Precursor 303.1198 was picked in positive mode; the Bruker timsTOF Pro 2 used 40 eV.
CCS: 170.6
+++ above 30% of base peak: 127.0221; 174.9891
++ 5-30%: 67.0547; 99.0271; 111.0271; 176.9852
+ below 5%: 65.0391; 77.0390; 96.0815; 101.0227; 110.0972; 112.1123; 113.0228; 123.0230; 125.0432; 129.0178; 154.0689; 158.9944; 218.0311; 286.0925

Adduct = [M+H]+
Precursor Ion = C13H23N2O2S2+
Fragments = 174.9891 C6H7O2S2+; 111.0271 C6H7S+; 110.0972 C7H12N+; 99.0271 C5H7S+; 67.0547 C5H7+
Formula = C13H22N2O2S2
Rdbe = 4
Smiles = Cc1cc(S(=O)(=O)N2CCCC(C(C)N)C2)sc1C
Name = 1-{1-[(4,5-dimethylthiophen-2-yl)sulfonyl]piperidin-3-yl}ethan-1-amine
